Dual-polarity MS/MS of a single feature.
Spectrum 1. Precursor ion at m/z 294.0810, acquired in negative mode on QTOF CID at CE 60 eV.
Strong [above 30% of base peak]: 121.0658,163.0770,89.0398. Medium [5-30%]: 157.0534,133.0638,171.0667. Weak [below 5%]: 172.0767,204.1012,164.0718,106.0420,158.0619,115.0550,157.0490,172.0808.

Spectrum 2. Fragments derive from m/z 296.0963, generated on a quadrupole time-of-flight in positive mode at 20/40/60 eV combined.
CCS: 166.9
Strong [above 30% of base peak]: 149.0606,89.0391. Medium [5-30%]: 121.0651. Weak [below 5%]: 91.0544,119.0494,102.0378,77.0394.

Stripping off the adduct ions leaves 295.0883 from 294.0810 as [M-H]-; 295.0890 from 296.0963 as [M+H]+.
- Anyone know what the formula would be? C14H17NO4S
- MS2 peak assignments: from the [M-H]- precursor, 204.1012 C12H14NO2-; 172.0767 C11H10NO-; 133.0638 C9H9O-; 121.0658 C8H9O-; 89.0398 C7H5-
- Give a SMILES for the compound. COCc1cccc(C(=O)NC2(C(=O)O)CCSC2)c1
